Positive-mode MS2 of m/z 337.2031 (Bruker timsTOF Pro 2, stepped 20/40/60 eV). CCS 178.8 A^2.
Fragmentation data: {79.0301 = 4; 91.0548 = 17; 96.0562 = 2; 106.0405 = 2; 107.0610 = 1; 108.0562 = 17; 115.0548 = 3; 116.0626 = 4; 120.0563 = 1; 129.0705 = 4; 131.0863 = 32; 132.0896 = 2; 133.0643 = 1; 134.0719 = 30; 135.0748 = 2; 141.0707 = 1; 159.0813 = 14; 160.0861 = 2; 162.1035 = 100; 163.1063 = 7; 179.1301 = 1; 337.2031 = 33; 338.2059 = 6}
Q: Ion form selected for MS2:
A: [M+H]+
Q: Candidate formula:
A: C20H24N4O
Q: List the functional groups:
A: amide, aniline nitrogen, benzene ring, piperidine, pyrimidine
Q: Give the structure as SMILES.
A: CC1(c2ccccc2C(=O)NC2CCCN(c3ncccn3)C2)CC1
